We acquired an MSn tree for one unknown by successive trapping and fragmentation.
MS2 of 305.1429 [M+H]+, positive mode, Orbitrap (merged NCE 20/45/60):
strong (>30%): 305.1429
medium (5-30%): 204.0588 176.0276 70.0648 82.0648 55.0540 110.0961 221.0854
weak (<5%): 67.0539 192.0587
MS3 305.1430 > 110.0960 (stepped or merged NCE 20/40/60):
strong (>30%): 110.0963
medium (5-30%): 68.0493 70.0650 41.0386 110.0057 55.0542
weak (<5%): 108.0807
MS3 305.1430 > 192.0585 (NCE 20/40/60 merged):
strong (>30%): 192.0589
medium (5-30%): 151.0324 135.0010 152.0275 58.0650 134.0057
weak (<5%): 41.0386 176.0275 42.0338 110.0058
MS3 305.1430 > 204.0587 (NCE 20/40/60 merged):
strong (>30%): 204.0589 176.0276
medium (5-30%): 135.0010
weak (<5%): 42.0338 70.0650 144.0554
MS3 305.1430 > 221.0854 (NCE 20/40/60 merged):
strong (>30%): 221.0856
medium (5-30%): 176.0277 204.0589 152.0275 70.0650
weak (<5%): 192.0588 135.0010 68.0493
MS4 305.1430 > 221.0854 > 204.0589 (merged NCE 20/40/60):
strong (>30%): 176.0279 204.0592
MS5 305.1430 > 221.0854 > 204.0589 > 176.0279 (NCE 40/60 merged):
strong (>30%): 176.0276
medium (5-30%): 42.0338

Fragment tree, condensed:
C15H21N4OS+ -(C8H9N3OS)-> C7H12N+
C15H21N4OS+ -(C6H11NO)-> C9H10N3S+
C15H21N4OS+ -(C5H11NO)-> C10H10N3S+
C15H21N4OS+ -(C5H8O)-> C10H13N4S+ -(H3N)-> C10H10N3S+ -(C2H4)-> C8H6N3S+
formula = C15H20N4OS
smiles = c12sccc1ncnc2NC1CCN(C2CCOCC2)C1
name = 1-(oxan-4-yl)-N-{thieno[3,2-d]pyrimidin-4-yl}pyrrolidin-3-amine
